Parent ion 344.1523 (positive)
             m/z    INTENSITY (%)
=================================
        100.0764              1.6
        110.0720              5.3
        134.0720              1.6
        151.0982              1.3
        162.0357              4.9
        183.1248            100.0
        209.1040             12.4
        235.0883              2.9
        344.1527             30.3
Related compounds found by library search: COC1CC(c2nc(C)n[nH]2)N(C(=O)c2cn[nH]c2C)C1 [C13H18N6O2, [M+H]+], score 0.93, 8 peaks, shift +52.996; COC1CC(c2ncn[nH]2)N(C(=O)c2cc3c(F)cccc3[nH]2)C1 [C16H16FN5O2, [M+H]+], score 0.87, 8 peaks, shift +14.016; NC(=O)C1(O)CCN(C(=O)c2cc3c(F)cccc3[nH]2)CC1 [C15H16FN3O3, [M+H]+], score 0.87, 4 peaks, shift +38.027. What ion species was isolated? [M+H]+. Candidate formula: C17H18FN5O2. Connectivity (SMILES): COC1CC(c2nc(C)n[nH]2)N(C(=O)c2cc3cc(F)ccc3[nH]2)C1. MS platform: Bruker timsTOF Pro 2. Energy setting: 20 eV. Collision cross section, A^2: 184.9.
